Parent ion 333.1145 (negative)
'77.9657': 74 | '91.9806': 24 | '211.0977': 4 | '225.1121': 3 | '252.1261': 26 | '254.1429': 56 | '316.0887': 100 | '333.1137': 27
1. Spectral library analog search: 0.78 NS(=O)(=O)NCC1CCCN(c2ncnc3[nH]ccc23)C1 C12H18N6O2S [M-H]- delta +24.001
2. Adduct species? [M-H]-
3. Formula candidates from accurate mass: C14H18N6O2S (+1.7 ppm), C16H27ClOS2 (+7.8 ppm), C22H19FS (+7.9 ppm), C8H18ClF3N8O (-7.9 ppm); 74 CHNOPSFCl formulas within 10 ppm
4. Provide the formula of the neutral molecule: C14H18N6O2S
5. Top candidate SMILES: N(CCNS(N)(=O)=O)c1nc(-c2cccnc2)nc2c1CCC2
6. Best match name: N-(2-{[2-(pyridin-3-yl)-5H,6H,7H-cyclopenta[d]pyrimidin-4-yl]amino}ethyl)aminosulfonamide
7. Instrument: Bruker timsTOF Pro 2
8. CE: 20 eV
9. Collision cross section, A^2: 182.0
